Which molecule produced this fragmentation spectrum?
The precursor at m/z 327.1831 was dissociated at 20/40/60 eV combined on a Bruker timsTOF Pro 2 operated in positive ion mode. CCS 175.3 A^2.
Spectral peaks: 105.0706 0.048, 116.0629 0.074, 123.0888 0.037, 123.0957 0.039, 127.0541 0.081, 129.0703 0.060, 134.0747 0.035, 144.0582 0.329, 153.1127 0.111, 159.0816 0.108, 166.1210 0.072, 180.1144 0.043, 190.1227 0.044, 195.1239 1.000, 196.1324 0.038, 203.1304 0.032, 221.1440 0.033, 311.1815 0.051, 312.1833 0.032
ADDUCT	[M+H]+
PRECURSOR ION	C18H23N4O2+
FRAGMENTS	203.1304 C11H15N4+; 195.1239 C9H15N4O+; 180.1144 C9H14N3O+; 144.0582 C8H6N3+; 105.0706 C8H9+
FORMULA	C18H22N4O2
GROUPS	aniline nitrogen, urea, benzene ring, pyridine, morpholine
SMILES	Cc1cccc(CNC(=O)Nc2cccnc2N2CCOCC2)c1
NAME	3-[(3-methylphenyl)methyl]-1-[2-(morpholin-4-yl)pyridin-3-yl]urea
